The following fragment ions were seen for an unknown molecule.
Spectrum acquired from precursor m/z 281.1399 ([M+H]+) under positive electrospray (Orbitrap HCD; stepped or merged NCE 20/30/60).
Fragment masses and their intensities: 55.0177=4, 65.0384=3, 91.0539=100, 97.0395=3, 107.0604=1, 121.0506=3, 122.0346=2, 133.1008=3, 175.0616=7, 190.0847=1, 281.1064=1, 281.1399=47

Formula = C16H16N4O
Groups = benzene ring; pyrimidine
Smiles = CCC(Cc1ccccc1)c1nc(-c2ncccn2)no1
